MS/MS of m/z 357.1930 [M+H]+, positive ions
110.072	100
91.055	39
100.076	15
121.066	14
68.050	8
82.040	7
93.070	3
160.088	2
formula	C19H24N4O3
smiles	C1Cc2nnc(C3CC(OC)CN3C(=O)Cc3ccccc3OC)n2C1
instrument	Bruker timsTOF Pro 2
collision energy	60 eV
ccs	183.2
